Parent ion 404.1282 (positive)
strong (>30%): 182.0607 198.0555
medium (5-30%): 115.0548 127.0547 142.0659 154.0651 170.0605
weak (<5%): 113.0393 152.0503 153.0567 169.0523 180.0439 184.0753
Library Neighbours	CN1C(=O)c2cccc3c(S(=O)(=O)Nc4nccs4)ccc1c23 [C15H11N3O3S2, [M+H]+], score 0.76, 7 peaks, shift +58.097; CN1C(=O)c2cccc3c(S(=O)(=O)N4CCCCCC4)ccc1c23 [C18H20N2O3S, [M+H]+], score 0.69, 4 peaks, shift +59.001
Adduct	[M+H]+
Formula	C19H21N3O5S
Fragments	182.0607 C12H8NO+, 154.0651 C11H8N+, 127.0547 C10H7+
Smiles	CN1C(=O)c2cccc3c(S(=O)(=O)NCC4(C(N)=O)CCOCC4)ccc1c23
Instrument	Bruker timsTOF Pro 2
Collision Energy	60 eV
Ccs	196.5
